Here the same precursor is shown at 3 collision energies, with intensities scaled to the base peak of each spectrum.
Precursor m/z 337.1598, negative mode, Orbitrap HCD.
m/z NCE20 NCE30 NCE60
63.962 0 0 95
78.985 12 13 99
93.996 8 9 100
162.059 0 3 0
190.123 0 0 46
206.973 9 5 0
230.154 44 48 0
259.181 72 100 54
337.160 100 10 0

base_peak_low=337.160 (C17H25N2O3S-); base_peak_high=93.996 (CH4NO2S-)
Adduct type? [M-H]-. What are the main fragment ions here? 259.181 C16H23N2O-, 230.154 C15H20NO-, 190.123 C12H16NO-, 93.996 CH4NO2S-, 78.985 CH3O2S-, 63.962 O2S-. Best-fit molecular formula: C17H26N2O3S. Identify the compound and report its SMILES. CCC(NC(=O)C1CCCN(S(C)(=O)=O)C1)c1ccc(C)cc1.
